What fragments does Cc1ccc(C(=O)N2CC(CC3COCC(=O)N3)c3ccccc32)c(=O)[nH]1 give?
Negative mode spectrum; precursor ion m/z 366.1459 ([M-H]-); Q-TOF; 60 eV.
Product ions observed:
abundant, > 30 %: 108.044 [C6H6NO-],130.066 [C9H8N-],116.050 [C8H6N-],156.082 [C11H10N-],144.081 [C10H10N-],146.097 [C10H12N-],229.097 [C13H13N2O2-]
less abundant, 5–30 %: 74.024 [C2H4NO2-],279.112 [C17H15N2O2-],145.053 [C9H7NO-],112.040 [C5H6NO2-],142.064,172.075 [C11H10NO-],174.093 [C11H12NO-],158.062 [C10H8NO-],253.098 [C15H13N2O2-]
CCS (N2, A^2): 188.2
